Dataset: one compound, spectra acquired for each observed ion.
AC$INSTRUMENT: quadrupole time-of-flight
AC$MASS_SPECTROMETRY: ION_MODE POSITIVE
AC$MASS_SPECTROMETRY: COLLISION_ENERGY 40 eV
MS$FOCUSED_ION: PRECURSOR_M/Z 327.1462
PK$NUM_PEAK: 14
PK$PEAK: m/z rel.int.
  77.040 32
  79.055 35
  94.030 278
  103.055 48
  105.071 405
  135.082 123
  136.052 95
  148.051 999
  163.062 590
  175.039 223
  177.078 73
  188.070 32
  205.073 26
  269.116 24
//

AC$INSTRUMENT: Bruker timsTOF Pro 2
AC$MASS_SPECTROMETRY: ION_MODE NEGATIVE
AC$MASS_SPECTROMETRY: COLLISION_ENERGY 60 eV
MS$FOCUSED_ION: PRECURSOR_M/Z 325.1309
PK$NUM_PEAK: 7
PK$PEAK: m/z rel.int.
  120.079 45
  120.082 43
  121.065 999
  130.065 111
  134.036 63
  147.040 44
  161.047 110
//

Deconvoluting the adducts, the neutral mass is 326.1389 from 327.1462 as [M+H]+; 326.1382 from 325.1309 as [M-H]-.
Question: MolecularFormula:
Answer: C17H18N4O3
Question: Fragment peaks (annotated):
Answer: from the [M+H]+ precursor, 163.062 C7H7N4O+; 148.051 C7H6N3O+; 136.052 C6H6N3O+; 135.082 C9H11O+; 105.071 C8H9+
Question: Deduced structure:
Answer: Cc1cccc(C)c1OCC(=O)NCc1nc(-c2ccco2)n[nH]1
Question: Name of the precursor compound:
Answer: 2-(2,6-dimethylphenoxy)-N-{[3-(furan-2-yl)-1H-1,2,4-triazol-5-yl]methyl}acetamide
